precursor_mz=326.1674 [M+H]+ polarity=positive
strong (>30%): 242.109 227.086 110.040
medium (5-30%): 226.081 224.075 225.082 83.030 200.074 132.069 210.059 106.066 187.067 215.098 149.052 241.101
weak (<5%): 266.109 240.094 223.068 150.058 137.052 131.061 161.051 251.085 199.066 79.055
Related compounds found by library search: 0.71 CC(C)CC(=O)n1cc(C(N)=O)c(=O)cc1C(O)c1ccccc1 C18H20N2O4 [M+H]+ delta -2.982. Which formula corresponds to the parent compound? C19H20FN3O. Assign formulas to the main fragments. 242.109 C14H13FN3+, 225.082 C14H10FN2+, 224.075 C14H9FN2+. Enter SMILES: CC(=O)Nc1c(C)cccc1-c1nc2ccc(F)cc2n1C(C)C. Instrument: Bruker timsTOF Pro 2. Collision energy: 60 eV. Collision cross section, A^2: 174.9.
